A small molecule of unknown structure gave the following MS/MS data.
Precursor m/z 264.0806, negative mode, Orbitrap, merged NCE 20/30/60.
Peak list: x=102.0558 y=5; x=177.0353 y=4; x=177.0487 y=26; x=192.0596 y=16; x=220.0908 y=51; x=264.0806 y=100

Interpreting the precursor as [M-H]- gives M = 264.0806 + 1.0073, i.e. 265.0879 Da.
Entry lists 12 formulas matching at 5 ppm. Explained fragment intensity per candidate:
C11H17ClFNO3 -0.8 ppm, 96%
C9H13F2N3O4 +1.8 ppm, 24%
C12H15N3O2S -2.3 ppm, 96%
C6H14F3N3O5 -2.6 ppm, 96%
Both C12H15N3O2S and C6H14F3N3O5 annotate the same product ions, yet the formula is C12H15N3O2S (-2.3 ppm, RDBE 7).
Explained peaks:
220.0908 C11H14N3S-, loss of carbon dioxide (CO2)
192.0596 C9H10N3S-, loss of C3H4O2
177.0487 C9H9N2S-, loss of C3H5NO2
177.0353 C8H7N3S-, loss of C4H7O2
The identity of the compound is Cc1nc(NC(C)C(=O)O)c2c(C)c(C)sc2n1, formula C12H15N3O2S.
